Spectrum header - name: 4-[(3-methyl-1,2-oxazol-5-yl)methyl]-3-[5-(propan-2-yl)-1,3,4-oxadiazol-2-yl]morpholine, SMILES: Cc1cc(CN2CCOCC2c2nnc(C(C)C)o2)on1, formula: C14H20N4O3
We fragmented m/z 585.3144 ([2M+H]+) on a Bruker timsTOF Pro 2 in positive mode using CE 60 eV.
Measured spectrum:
strong (>30%): 181.097 [C9H13N2O2+]
medium (5-30%): 96.045 [C5H6NO+] 112.077
weak (<5%): 68.049 [C4H6N+] 98.059 [C5H8NO+] 126.056 153.099
Ion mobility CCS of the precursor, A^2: 234.4
